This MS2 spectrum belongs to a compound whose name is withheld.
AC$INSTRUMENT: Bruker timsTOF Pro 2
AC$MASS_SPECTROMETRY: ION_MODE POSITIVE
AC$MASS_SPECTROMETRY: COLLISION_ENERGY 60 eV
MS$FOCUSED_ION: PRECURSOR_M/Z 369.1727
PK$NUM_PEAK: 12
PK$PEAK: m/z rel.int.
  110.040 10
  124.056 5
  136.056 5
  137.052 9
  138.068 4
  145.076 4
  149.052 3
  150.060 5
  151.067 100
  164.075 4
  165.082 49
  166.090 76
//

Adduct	[M+H]+
Formula	C20H21FN4O2
Smiles	Cc1cc(C(=O)N2CCN(C)c3cc(F)ccc32)c2c(C(C)C)noc2n1
